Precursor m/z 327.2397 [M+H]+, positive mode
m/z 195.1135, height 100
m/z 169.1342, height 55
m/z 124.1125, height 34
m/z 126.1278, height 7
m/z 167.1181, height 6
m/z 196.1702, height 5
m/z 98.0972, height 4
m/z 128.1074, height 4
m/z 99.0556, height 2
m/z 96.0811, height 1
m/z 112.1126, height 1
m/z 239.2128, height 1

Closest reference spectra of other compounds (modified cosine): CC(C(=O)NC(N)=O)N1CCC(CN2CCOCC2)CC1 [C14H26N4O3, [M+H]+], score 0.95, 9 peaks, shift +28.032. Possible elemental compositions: C13H31FN4O4 (-1.6 ppm), C16H30N4O3 (+1.9 ppm), C14H29F3N4O (+9.4 ppm); 12 CHNOPSFCl formulas within 10 ppm. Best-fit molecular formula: C16H30N4O3. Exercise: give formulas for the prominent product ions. 195.1135 C10H15N2O2+; 169.1342 C9H17N2O+; 167.1181 C9H15N2O+; 126.1278 C8H16N+; 124.1125 C8H14N+. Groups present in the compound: amide, imide, tertiary amine, urea, piperidine, morpholine. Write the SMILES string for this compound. CC1CN(CC2CCN(C(C)C(=O)NC(N)=O)CC2)CC(C)O1. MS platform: Bruker timsTOF Pro 2. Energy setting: 40 eV. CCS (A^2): 175.8.
